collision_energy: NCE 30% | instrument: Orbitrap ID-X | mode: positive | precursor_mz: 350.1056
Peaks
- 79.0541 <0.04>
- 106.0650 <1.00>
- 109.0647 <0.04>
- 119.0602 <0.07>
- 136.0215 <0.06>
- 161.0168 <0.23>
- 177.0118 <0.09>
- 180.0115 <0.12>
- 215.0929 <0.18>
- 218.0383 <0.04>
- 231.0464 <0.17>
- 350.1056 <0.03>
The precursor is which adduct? [M+H]+. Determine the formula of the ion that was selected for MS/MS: C18H16N5OS+. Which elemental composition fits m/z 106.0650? C7H8N+. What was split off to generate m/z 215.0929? C7H5NS. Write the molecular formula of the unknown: C18H15N5OS. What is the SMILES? CC(=O)c1nnc(-c2nc3ccccc3s2)n1Nc1ccc(C)cc1.
